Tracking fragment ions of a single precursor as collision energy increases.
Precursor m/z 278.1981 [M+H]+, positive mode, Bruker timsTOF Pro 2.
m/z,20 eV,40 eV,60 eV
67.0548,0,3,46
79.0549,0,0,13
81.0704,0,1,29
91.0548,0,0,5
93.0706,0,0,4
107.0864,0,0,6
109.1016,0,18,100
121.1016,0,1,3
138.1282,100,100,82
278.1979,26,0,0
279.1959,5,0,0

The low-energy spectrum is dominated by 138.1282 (C9H16N+), the high-energy spectrum by 109.1016 (C8H13+).
1. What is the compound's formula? C14H23N5O
2. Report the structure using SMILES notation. Cn1cc(CNC(=O)C2NCCC3CCCCC32)nn1
